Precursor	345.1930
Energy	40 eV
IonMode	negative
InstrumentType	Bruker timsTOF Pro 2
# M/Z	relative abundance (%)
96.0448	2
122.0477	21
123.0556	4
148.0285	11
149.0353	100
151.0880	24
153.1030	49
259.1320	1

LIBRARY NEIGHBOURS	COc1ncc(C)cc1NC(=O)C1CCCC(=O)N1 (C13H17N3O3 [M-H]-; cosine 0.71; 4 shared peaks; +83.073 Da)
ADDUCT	[M-H]-
CANDIDATE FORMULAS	C18H26N4O3 (-0.6 ppm), C13H27ClN8O (+1.9 ppm), C16H23FN8 (-7.8 ppm); 27 CHNOPSFCl formulas within 10 ppm
FORMULA	C18H26N4O3
FRAGMENTS	153.1030 C8H13N2O-, 151.0880 C8H11N2O-, 149.0353 C7H5N2O2-, 148.0285 C7H4N2O2-, 123.0556 C6H7N2O-, 122.0477 C6H6N2O-
GROUPS	lactam, urea, pyridine, piperidine
SMILES	Cc1cnc(OC(C)C)c(NC(=O)N2CCCC3C(=O)N(C)CC32)c1
